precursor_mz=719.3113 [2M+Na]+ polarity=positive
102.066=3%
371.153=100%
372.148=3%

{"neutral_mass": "348.1620", "formula": "C17H24N4O2S", "groups": "amide; tertiary amine; pyrrolidine; thiazole", "smiles": "Cc1ncsc1CN(C)CC1CCN(C(=O)c2c(C)noc2C)C1", "instrument": "Bruker timsTOF Pro 2", "collision_energy": "40 eV", "ccs": "252.7"}
